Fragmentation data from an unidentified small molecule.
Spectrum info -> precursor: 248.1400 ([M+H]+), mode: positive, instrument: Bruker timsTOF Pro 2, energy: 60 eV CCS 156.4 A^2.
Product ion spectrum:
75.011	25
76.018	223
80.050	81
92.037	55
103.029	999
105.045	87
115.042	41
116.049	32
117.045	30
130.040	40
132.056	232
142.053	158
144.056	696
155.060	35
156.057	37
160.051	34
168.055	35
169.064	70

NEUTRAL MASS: 247.1321
PRECURSOR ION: C13H18N3O2+
FRAGMENTS: 144.056 C8H6N3+, 142.053 C9H6N2+, 132.056 C7H6N3+, 105.045 C6H5N2+, 103.029 C6H3N2+, 92.037 C5H4N2+, 80.050 C5H6N+, 76.018 C5H2N+
FORMULA: C13H17N3O2
GROUPS: methoxy, nitrile, pyridine, pyrrolidine
SMILES: COCC1CC(OC)CN1c1ccc(C#N)cn1
